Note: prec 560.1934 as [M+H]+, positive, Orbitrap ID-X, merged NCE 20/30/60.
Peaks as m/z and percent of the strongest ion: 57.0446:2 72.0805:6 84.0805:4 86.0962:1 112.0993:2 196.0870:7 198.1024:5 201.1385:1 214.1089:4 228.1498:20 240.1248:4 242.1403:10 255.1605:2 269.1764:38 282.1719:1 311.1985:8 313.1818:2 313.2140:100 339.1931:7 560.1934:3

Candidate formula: C26H31Cl2N7O3. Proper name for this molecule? Infigratinib. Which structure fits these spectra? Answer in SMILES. N1(CC)CCN(c2ccc(Nc3cc(N(C)C(=O)Nc4c(Cl)c(OC)cc(OC)c4Cl)ncn3)cc2)CC1.
